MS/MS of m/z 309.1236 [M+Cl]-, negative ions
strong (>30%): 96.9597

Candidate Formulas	C13H18N6O (0.0 ppm), C15H21F3O (-0.9 ppm), C18H20F2 (+3.3 ppm), C10H19FN6O2 (-4.2 ppm); 7 CHNOPSFCl formulas within 5 ppm
Formula	C13H18N6O
Precursor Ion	C13H18ClN6O-
Instrument	Orbitrap ID-X
Collision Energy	NCE 60%
